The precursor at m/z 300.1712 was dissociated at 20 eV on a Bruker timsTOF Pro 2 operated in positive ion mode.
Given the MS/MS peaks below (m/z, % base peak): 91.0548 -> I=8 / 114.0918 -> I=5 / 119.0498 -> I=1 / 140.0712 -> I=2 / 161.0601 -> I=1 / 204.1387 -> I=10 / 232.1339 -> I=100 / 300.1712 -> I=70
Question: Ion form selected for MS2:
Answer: [M+H]+
Question: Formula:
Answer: C17H21N3O2
Question: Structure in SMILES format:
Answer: CC1COCCN(C(=O)c2ccc(Cn3ccnc3)cc2)C1
